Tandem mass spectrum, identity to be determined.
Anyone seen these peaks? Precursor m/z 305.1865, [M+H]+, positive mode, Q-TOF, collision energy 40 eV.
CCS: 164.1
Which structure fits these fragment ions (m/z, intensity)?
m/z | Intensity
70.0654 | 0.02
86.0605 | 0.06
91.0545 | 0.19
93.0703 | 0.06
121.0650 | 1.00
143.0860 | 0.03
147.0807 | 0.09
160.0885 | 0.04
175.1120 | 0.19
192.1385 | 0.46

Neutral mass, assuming [M+H]+: 305.1865 - 1.0073 = 304.1792 Da.
Searched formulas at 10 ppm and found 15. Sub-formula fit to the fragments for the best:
C17H24N2O3 +1.7 ppm, 100%
C11H25N6O2P +5.1 ppm, 93%
C10H21FN8O2 +6.8 ppm, 96%
C15H23F3N2O +9.8 ppm, 84%
Taking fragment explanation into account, C17H24N2O3 ranks highest (+1.7 ppm; RDBE 7).
Annotated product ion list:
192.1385 C12H18NO+, loss of C5H7NO2
175.1120 C12H15O+, loss of C5H10N2O2
147.0807 C10H11O+, loss of C7H14N2O2
121.0650 C8H9O+, loss of C9H16N2O2
93.0703 C7H9+, loss of C10H16N2O3
91.0545 C7H7+, loss of C10H18N2O3; benzyl/tropylium
86.0605 C4H8NO+, loss of C13H17NO2
Rough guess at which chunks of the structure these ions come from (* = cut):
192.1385 *N1CCCC1Cc1ccccc1OC
175.1120 *CCCC(*)Cc1ccccc1OC
147.0807 *CC(*)Cc1ccccc1OC
121.0650 *Cc1ccccc1OC
ID: COc1ccccc1CC1CCCN1C(=O)C(C)NC(C)=O  FORMULA: C17H24N2O3
Some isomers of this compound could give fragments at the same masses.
